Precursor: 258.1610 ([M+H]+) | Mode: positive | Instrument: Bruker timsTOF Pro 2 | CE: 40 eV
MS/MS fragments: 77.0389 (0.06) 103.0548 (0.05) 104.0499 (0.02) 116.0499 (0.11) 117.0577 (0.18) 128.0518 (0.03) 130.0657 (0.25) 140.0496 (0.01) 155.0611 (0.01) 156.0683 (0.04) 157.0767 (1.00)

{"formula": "C15H19N3O", "smiles": "COC1CCN(Cc2ccn(-c3ccccc3)n2)C1", "name": "3-{[(3R)-3-methoxypyrrolidin-1-yl]methyl}-1-phenyl-1H-pyrazole"}
